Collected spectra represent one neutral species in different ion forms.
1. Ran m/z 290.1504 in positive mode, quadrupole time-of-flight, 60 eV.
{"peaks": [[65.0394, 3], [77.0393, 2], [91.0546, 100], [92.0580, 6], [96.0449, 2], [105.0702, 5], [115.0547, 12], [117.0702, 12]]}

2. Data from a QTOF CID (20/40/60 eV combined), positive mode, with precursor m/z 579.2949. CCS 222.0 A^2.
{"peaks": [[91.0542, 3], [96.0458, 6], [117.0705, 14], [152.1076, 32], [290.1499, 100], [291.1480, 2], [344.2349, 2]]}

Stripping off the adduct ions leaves 289.1431 from 290.1504 as [M+H]+; 289.1438 from 579.2949 as [2M+H]+.
Give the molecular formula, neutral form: C15H19N3O3. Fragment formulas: from the [M+H]+ precursor, 117.0702 C9H9+; 115.0547 C9H7+; 105.0702 C8H9+; 91.0546 C7H7+. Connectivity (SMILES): c1ccccc1CC(CO)NC(=O)NCc1cc(C)no1. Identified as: 1-[(2S)-1-hydroxy-3-phenylpropan-2-yl]-3-[(3-methyl-1,2-oxazol-5-yl)methyl]urea.
